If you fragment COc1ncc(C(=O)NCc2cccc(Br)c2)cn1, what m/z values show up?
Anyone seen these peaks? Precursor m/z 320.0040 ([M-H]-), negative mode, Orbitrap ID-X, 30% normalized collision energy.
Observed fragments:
# > 30 %
78.9188, 95.0251, 209.9565, 320.0052
# 5–30 %
109.0408, 111.9167, 179.9457, 181.9614
